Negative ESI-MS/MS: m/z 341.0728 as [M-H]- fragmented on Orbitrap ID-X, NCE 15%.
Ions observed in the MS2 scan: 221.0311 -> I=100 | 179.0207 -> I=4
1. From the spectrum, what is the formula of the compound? C12H14N4O8
2. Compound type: Benzoxadiazoles
3. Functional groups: aldehyde, alcohol, aniline nitrogen, nitro, benzene ring
4. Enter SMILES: O=CC(Nc1ccc([N+](=O)[O-])c2nonc12)C(O)C(O)C(O)CO
5. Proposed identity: 2-NBDG
